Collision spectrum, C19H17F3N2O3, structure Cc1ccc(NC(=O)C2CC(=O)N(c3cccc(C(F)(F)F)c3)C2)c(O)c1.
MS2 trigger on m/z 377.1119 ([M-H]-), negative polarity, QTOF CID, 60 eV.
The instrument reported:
big peaks: [122.061,132.045,160.038]
mid-size peaks: [107.050,120.025,121.053,148.040,160.078]
